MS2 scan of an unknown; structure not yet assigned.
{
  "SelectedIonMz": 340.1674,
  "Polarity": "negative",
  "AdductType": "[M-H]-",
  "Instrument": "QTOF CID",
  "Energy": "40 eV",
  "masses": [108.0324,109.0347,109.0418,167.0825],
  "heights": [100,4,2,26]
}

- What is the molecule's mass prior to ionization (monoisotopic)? 341.1739
- Precursor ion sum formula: C19H22N3O3-
- Write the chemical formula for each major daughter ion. 167.0825 C8H11N2O2-; 108.0324 C5H4N2O-
- Fragment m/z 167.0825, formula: C8H11N2O2-
- Neutral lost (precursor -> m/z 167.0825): C11H11NO
- Write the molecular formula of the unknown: C19H23N3O3
- Calculate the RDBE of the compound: 10
- Detected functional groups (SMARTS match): methoxy, urea, benzene ring, pyridine
- What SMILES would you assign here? COCCn1cc(NC(=O)NC2(C)Cc3ccccc3C2)ccc1=O
